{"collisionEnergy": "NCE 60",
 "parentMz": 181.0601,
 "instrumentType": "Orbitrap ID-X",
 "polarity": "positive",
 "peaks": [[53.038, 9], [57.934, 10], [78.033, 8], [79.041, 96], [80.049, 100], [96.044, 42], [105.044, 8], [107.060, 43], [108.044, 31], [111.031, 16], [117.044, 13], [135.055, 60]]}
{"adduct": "[M+H]+", "neutral_mass": "180.0535", "precursor_ion": "C8H9N2O3+", "fragments": "135.055 C7H7N2O+, 117.044 C7H5N2+, 108.044 C6H6NO+, 107.060 C6H7N2+, 105.044 C6H5N2+, 80.049 C5H6N+, 79.041 C5H5N+, 78.033 C5H4N+", "neutral_losses": "CH2O2 (formic acid (or H2O + CO)) to 135.055", "formula": "C8H8N2O3", "rdbe": "6", "class": "Carboxylic acids and derivatives / Amino acids, peptides, and analogues", "groups": "carboxylic acid, amide, pyridine", "smiles": "O=C(O)CNC(=O)c1cccnc1", "name": "Nicotinuric acid"}
